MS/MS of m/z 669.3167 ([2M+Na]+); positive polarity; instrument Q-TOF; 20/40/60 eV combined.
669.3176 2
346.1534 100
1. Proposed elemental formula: C19H21N3O2
2. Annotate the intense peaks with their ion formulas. 346.1534 C19H21N3NaO2+
